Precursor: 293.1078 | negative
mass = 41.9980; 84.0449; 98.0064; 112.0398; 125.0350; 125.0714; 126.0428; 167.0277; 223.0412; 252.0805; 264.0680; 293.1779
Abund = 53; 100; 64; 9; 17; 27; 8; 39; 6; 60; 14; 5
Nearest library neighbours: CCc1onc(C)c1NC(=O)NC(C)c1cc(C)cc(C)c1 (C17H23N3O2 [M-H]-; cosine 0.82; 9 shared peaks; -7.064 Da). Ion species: [M-H]-. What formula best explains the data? C13H18N4O2S. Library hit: 3-(5-ethyl-3-methyl-1,2-oxazol-4-yl)-1-[1-(5-methyl-1,3-thiazol-2-yl)ethyl]urea. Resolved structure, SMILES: O=C(Nc1c(C)noc1CC)NC(C)c1ncc(C)s1. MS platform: Orbitrap ID-X. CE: NCE 20%.
